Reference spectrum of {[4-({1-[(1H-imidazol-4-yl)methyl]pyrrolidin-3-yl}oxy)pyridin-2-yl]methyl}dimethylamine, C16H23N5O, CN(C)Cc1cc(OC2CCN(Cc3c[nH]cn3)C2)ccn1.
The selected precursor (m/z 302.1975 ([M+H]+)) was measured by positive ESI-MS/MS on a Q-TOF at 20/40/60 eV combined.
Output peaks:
70.065 (13), 81.045 (28), 150.103 (100), 153.103 (30), 222.161 (8), 302.199 (8)
